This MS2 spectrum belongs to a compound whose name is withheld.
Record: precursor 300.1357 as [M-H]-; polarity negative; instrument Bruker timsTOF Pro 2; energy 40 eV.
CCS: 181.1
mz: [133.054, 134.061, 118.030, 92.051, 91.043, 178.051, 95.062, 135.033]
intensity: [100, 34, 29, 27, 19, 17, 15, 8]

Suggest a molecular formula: C16H19N3O3. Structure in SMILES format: CC(=O)Nc1ccc(C(=O)OCCn2nc(C)cc2C)cc1.
